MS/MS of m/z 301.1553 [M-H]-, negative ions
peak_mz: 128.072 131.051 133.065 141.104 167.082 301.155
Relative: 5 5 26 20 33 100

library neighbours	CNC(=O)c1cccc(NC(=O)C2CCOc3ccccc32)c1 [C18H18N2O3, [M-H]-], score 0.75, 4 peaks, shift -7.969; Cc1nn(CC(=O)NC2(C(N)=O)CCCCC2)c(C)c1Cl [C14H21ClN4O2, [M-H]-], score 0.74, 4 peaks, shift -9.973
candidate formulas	C17H22N2O3 (-1.5 ppm), C9H24ClFN6O2 (-2.5 ppm), C13H26N4S2 (+8.9 ppm); 22 CHNOPSFCl formulas within 10 ppm
formula	C17H22N2O3
fragments	167.082 C8H11N2O2-; 141.104 C7H13N2O-; 133.065 C9H9O-; 131.051 C9H7O-; 128.072 C6H10NO2-
rdbe	8
smiles	NC(=O)C1CCCCC1NC(=O)C1CCOc2ccccc21
name	N-(2-carbamoylcyclohexyl)-3,4-dihydro-2H-1-benzopyran-4-carboxamide
instrument	Bruker timsTOF Pro 2
collision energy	stepped 20/40/60 eV
ccs	182.7
